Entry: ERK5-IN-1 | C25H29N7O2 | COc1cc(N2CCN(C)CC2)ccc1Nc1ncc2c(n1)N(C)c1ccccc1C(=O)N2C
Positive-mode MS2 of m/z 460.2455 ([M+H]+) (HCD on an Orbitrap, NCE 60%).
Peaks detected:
# 30-100%
214.098,191.118 [C11H15N2O+],162.092 [C10H12NO+],71.073 [C4H9N+],70.065 [C4H8N+],58.065 [C3H8N+]
# 5-30%
399.194 [C23H23N6O+],375.158 [C20H19N6O2+],369.147 [C21H17N6O+],360.145 [C20H18N5O2+],328.120 [C19H14N5O+],227.093 [C12H11N4O+],200.082 [C11H10N3O+],149.084 [C9H11NO+],148.076 [C9H10NO+],136.076 [C8H10NO+],134.060 [C8H8NO+],97.076 [C5H9N2+],72.081 [C4H10N+],56.050 [C3H6N+]
